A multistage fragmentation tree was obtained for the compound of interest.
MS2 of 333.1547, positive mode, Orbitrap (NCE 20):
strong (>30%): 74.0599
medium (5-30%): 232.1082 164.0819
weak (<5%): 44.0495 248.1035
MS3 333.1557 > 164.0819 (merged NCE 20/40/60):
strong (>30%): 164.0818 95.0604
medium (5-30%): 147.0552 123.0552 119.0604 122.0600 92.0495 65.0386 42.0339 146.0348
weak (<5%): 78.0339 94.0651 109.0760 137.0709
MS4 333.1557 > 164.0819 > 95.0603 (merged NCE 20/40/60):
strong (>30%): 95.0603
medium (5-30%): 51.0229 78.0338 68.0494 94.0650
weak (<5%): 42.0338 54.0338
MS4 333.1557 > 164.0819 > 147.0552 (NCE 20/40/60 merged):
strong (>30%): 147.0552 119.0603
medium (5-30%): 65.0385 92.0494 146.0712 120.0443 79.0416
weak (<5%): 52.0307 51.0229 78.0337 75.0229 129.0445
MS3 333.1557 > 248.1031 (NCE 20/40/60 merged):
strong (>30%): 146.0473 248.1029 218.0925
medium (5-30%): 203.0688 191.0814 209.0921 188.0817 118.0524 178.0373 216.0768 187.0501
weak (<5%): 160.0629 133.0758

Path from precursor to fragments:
C16H21N4O4+ -(C8H11NO3)-> C8H10N3O+ -(C3H3NO)-> C5H7N2+
C16H21N4O4+ -(C8H11NO3)-> C8H10N3O+ -(H3N)-> C8H7N2O+
C16H21N4O4+ -(C4H7NO)-> C12H14N3O3+
1. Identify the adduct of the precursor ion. [M+H]+
2. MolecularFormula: C16H20N4O4
3. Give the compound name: 2-amino-N-{4-[(5-cyclopropyl-1,2,4-oxadiazol-3-yl)methoxy]phenyl}-3-methoxypropanamide
4. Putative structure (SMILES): NC(COC)C(=O)Nc1ccc(OCc2noc(C3CC3)n2)cc1
